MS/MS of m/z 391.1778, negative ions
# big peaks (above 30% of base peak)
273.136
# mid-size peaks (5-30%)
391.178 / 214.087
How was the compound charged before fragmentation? [M-H]-. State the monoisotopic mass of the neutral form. 392.1848. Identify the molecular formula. C22H24N4O3. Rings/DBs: 13. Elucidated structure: O=C(Nc1cccc(N2CCNC2=O)c1)C1CCCN1C(=O)Cc1ccccc1. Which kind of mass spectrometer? Bruker timsTOF Pro 2. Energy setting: 20 eV. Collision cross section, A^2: 207.3.
